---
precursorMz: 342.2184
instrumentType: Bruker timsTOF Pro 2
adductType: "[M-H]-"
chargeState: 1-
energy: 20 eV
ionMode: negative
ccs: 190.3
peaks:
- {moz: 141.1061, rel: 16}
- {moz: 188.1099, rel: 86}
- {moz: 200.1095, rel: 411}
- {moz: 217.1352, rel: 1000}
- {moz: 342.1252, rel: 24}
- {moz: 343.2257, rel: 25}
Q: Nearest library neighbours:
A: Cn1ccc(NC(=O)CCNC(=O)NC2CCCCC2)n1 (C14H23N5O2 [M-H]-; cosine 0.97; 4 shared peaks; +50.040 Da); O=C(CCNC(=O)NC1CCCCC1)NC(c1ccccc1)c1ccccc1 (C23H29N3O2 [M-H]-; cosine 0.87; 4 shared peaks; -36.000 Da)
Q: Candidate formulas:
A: C20H29N3O2 (-0.9 ppm), C15H30ClN7 (+1.6 ppm), C13H26FN9O (+3.6 ppm), C12H30FN5O5 (+7.5 ppm); 18 CHNOPSFCl formulas within 10 ppm
Q: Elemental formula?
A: C20H29N3O2
Q: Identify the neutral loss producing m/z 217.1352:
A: C7H11NO
Q: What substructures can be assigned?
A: amide; urea; benzene ring
Q: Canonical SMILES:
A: O=C(CCNC(=O)NC1CCCCC1)NCC1(c2ccccc2)CC1
